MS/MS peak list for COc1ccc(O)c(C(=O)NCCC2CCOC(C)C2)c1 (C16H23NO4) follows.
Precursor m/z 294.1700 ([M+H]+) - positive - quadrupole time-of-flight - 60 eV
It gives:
<mz_array>79.054 80.026 81.069 93.033 95.049 108.021 123.045 151.039</mz_array>
<intensity_array>0.037 0.060 0.042 0.041 1.000 0.393 0.400 0.572</intensity_array>
